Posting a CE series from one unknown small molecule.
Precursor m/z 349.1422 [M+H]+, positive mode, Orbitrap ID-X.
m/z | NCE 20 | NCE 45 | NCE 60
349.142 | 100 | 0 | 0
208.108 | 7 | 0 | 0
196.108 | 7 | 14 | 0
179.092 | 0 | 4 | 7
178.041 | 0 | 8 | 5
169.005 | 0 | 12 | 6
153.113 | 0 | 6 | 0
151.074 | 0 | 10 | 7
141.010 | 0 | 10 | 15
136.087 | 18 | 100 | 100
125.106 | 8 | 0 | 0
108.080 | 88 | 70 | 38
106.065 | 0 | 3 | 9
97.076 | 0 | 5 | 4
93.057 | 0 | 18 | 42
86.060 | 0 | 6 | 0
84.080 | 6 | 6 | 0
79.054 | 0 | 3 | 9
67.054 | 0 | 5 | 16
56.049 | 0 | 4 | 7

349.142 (C17H22ClN4O2+) is most intense at low collision energy but is overtaken by 136.087 (C7H10N3+) at high collision energy.
{"fragments": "169.005 C8H6ClO2+, 141.010 C7H6ClO+, 136.087 C7H10N3+, 93.057 C6H7N+", "formula": "C17H21ClN4O2", "smiles": "CCOc1c(Cl)cccc1CC(=O)NC1CCc2nnn(C)c2C1"}
